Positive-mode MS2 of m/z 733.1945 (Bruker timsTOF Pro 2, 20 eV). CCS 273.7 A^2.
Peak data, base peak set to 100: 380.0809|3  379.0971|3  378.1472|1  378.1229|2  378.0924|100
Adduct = [2M+Na]+
Formula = C15H21N3O3S2
